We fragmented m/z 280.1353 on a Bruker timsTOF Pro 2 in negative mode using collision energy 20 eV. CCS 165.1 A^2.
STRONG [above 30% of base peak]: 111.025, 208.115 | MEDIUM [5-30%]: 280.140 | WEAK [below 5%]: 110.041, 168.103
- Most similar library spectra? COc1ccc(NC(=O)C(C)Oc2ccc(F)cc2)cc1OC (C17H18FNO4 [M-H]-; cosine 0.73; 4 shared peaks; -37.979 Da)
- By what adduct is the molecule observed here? [M-H]-
- Candidate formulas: C12H25Cl2N3 (+0.1 ppm), C15H20FNO3 (-0.5 ppm), C11H16FN7O (+9.0 ppm); 17 CHNOPSFCl formulas within 10 ppm
- Formula: C15H20FNO3
- Precursor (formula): C15H19FNO3-
- Fragment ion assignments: 208.115 C12H15FNO-; 168.103 C9H14NO2-; 111.025 C6H4FO-
- Best-matching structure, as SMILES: C1OCCC1C(C)NC(=O)C(C)Oc1cccc(F)c1
